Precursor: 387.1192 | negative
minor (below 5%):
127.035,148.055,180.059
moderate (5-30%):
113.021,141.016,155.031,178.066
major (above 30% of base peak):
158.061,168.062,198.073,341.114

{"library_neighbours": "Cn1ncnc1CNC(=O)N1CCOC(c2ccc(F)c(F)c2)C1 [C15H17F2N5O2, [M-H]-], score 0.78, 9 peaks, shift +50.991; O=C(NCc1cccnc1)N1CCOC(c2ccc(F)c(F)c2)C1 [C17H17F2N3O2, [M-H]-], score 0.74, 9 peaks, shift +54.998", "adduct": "[M+HCOO]-", "formula": "C16H20F2N2O2S", "fragments": "341.114 C16H19F2N2O2S-, 198.073 C10H10F2NO-, 168.062 C9H8F2N-, 158.061 C10H8NO-, 155.031 C8H5F2O-", "neutral_losses": "CH2O2 (formic acid from the adduct) to 341.114", "smiles": "O=C(NC1CCSCC1)N1CCOC(c2ccc(F)c(F)c2)C1", "name": "2-(3,4-difluorophenyl)-N-(thian-4-yl)morpholine-4-carboxamide", "instrument": "Bruker timsTOF Pro 2", "collision_energy": "20/40/60 eV combined", "ccs": "189.4"}
